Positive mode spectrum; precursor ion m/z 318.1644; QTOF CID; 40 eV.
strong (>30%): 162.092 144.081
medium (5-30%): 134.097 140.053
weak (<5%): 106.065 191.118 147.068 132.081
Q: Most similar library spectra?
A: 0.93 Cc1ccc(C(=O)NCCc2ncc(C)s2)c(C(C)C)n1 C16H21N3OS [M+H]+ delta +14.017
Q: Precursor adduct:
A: [M+H]+
Q: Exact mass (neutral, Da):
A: 317.1562
Q: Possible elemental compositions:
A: C14H21F6N (-2.2 ppm), C17H23N3OS (+3.0 ppm), C19H21F2NO (-6.3 ppm), C9H22ClF2N7O (+9.1 ppm); 32 CHNOPSFCl formulas within 10 ppm
Q: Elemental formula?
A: C17H23N3OS
Q: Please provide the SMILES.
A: CCc1cnc(CCNC(=O)c2ccc(C)nc2C(C)C)s1
